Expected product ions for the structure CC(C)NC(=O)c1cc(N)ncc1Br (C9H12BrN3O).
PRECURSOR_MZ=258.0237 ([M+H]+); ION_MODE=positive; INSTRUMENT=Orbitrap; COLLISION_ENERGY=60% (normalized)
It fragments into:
strong (>30%): 94.0526 [C5H6N2+] 173.9552 172.9712 [C5H6BrN2+] 67.0417 [C4H5N+]
medium (5-30%): 155.9445 [C5H3BrN+] 215.9771 [C6H7BrN3O+] 76.0182 [C5H2N+]
weak (<5%): 93.0448 [C5H5N2+] 188.9660 170.9556 [C5H4BrN2+] 137.0585 [C6H7N3O+] 121.0398 [C6H5N2O+]
